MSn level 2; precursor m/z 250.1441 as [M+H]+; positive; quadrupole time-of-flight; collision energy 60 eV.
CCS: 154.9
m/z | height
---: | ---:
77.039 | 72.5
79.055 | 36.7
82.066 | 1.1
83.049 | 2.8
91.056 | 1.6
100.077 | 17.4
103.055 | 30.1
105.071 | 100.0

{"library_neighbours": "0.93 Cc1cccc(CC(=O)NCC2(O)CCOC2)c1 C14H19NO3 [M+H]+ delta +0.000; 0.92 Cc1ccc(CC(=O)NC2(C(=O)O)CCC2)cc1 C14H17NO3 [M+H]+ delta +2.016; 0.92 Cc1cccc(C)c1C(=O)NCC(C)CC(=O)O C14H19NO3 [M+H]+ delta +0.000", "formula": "C14H19NO3", "diagnostic_ions": "77.039 = phenyl", "smiles": "Cc1cccc(CC(=O)NC(C)CCC(=O)O)c1"}
